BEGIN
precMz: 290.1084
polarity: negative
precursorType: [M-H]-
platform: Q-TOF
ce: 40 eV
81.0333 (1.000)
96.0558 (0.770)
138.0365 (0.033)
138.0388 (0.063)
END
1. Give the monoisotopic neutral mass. 291.1154
2. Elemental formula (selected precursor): C13H16N5OS-
3. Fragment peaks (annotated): 138.0388 C7H8NS-, 96.0558 C4H6N3-
4. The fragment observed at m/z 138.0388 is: C7H8NS-
5. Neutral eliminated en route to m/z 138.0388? C6H8N4O
6. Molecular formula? C13H17N5OS
7. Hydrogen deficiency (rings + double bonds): 8
8. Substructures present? amide, thioether, pyridine
9. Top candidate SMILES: c1cc(SCC)ncc1C(=O)NCCc1nncn1C
